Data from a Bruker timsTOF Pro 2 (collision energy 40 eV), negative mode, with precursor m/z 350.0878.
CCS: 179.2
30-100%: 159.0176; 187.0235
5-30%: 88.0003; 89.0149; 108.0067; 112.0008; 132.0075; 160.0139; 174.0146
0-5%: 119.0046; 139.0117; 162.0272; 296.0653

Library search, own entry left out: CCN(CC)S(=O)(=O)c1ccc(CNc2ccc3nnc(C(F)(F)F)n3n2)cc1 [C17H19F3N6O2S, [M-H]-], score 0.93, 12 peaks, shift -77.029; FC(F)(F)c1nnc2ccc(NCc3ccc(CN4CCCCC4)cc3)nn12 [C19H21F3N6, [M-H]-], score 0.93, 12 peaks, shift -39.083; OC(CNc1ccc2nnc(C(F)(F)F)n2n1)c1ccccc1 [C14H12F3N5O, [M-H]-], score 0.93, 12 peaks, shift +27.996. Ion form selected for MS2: [M-H]-. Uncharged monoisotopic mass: 351.0943. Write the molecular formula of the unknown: C15H12F3N5O2. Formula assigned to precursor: C15H11F3N5O2-. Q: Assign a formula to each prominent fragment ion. 187.0235 C6H2F3N4-. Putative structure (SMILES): COC(=O)c1ccc(CNc2ccc3nnc(C(F)(F)F)n3n2)cc1.
